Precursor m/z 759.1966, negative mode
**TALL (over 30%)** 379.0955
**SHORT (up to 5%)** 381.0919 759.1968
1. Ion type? [2M-H]-
2. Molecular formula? C15H19F3N2O4S
3. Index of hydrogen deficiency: 6
4. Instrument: Bruker timsTOF Pro 2
5. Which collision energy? 20 eV
6. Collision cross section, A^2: 246.0
